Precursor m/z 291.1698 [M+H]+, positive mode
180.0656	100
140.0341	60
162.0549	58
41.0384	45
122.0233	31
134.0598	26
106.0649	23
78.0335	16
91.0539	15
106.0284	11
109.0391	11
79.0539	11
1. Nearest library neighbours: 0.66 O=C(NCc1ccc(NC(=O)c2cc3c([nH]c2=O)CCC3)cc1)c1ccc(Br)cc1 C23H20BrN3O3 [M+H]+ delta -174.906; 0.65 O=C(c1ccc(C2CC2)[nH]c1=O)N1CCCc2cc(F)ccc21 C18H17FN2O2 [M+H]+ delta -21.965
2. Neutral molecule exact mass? 290.1630
3. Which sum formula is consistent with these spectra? C16H22N2O3
4. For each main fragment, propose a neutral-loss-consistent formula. 162.0549 C9H8NO2+, 134.0598 C8H8NO+, 122.0233 C6H4NO2+, 109.0391 C5H5N2O+, 106.0649 C7H8N+, 106.0284 C6H4NO+, 78.0335 C5H4N+, 41.0384 C3H5+
5. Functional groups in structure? amide; pyridine; morpholine
6. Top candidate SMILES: CC1CN(C(=O)c2cccn(C3CC3)c2=O)C(C)C(C)O1
7. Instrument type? Orbitrap ID-X
8. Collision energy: NCE 60%
